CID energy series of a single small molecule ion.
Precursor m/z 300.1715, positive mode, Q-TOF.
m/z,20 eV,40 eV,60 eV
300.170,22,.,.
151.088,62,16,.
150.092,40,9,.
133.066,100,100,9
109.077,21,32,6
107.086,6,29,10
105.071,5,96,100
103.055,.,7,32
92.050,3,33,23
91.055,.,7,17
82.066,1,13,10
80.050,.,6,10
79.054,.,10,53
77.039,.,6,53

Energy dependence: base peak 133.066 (C9H9O+) at low CE -> 105.071 (C8H9+) at high CE.
1. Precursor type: [M+H]+
2. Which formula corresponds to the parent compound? C17H21N3O2
3. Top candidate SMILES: Cc1ccc(C)c(C(=O)NC(C)(c2noc(C)n2)C2CC2)c1
